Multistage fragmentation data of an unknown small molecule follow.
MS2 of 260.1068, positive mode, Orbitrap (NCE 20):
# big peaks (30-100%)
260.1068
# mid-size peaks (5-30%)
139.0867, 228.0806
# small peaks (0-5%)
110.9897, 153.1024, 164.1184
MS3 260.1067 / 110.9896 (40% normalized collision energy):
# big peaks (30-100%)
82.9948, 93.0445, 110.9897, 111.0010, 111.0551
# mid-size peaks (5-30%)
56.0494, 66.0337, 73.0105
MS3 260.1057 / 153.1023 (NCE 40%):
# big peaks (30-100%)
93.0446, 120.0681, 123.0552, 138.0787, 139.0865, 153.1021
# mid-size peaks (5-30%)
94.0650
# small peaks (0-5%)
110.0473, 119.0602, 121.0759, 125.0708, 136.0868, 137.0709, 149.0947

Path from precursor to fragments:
C10H18N3O3S+, minus C2H5NO2S gives C8H13N2O+
- What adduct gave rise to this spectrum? [M+H]+
- Formula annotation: C10H17N3O3S
- Enter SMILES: CCNS(=O)(=O)c1cc(NCCOC)ccn1
- Identify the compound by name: N-ethyl-4-[(2-methoxyethyl)amino]pyridine-2-sulfonamide
